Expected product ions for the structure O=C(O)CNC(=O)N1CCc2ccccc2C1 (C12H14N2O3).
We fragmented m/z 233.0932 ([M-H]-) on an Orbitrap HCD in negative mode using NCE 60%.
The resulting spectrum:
41.9981 -> 100 "CNO-", 56.0137 -> 16 "C2H2NO-", 74.0242 -> 4 "C2H4NO2-", 100.0035 -> 47 "C3H2NO3-", 116.0500 -> 5 "C8H6N-", 130.0656 -> 14 "C9H8N-"
